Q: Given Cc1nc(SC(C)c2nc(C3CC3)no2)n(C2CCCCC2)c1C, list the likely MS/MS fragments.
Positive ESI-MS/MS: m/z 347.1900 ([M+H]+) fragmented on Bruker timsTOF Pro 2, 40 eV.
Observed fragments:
{95.0609, 4} C5H7N2+,{121.0762, 3} C7H9N2+,{127.0327, 14} C5H7N2S+,{128.0407, 100} C5H8N2S+,{130.0410, 7},{155.0643, 45} C7H11N2S+,{157.0605, 3},{177.1388, 3} C11H17N2+,{183.0591, 19},{210.1193, 6} C11H18N2S+,{265.1128, 6} C12H17N4OS+
